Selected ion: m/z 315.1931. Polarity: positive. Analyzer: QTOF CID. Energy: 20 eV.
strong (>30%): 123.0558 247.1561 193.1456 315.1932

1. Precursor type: [M+H]+
2. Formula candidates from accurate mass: C16H22N6O (+1.0 ppm), C13H23FN6O2 (-2.6 ppm), C21H24F2 (+3.9 ppm), C13H26N6OS (-9.7 ppm); 23 CHNOPSFCl formulas within 10 ppm
3. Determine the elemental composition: C16H22N6O
4. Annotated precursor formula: C16H23N6O+
5. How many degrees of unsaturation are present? 9
6. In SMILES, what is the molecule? C1CN(C(=O)CCn2cccn2)CCC1c1nnc2n1CCC2
